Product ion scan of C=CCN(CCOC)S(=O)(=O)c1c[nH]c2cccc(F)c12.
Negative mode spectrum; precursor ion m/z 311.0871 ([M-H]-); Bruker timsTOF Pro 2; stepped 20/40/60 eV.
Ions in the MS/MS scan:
mz,intensity
112.0190,5
113.0266,17
133.0331,59
149.0284,15
196.9955,20
311.0883,100
Ion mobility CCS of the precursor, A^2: 163.7
